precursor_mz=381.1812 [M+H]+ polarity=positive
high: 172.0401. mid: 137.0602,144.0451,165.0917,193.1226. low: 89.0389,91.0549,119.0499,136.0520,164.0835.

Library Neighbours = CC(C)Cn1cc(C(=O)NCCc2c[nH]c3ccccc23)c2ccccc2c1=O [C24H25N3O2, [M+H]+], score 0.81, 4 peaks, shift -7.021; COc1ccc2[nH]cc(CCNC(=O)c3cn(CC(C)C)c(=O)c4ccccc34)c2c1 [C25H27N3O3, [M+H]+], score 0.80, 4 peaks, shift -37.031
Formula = C22H24N2O4
Fragments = 193.1226 C12H17O2+; 172.0401 C10H6NO2+; 165.0917 C10H13O2+; 144.0451 C9H6NO+; 137.0602 C8H9O2+; 119.0499 C8H7O+
Diagnostic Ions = 91.0549 = benzyl/tropylium
Rdbe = 12
Smiles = CCOc1ccc(CCNC(=O)c2c[nH]c(=O)c3ccccc23)cc1OCC
Instrument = Bruker timsTOF Pro 2
Collision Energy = 40 eV
Ccs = 185.9
